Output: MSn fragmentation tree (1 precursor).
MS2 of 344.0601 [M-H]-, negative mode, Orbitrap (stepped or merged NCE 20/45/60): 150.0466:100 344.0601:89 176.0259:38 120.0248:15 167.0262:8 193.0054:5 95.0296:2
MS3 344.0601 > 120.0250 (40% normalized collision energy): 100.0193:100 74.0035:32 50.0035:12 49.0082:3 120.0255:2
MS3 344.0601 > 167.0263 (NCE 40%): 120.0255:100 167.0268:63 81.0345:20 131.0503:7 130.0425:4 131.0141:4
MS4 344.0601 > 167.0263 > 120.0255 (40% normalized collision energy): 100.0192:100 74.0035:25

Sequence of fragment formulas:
C17H12ClFN3O2- -(C10H9ClN2O2)-> C7H3FN-
What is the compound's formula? C17H13ClFN3O2. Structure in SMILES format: O=C(Nc1n[nH]c2ccc(F)cc12)C1CCOc2ccc(Cl)cc21.
